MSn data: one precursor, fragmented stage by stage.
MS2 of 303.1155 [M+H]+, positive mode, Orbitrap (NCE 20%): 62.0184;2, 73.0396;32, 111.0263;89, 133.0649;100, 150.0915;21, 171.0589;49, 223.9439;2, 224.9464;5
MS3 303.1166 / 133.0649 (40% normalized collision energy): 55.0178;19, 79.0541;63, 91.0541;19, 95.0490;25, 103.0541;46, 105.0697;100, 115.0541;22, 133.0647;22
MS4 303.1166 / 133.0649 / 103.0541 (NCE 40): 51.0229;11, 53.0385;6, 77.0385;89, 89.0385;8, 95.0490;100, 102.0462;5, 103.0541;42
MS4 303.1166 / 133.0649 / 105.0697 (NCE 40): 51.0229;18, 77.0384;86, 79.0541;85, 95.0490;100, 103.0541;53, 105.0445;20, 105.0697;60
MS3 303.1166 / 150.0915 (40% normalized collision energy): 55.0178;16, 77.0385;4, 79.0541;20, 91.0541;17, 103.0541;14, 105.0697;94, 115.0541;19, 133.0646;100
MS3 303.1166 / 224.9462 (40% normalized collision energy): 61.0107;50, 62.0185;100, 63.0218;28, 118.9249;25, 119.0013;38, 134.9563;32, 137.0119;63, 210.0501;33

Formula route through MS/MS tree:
C16H19N2O2S+, minus C7H10N2OS gives C9H9O+, minus CH2O gives C8H7+
C16H19N2O2S+, minus C7H10N2OS gives C9H9O+, minus CO gives C8H9+
C16H19N2O2S+, minus C7H7NOS gives C9H12NO+
1. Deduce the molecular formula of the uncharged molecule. C16H18N2O2S
2. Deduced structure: Cc1ccc(CNC(=O)NC2c3ccccc3CC2O)s1
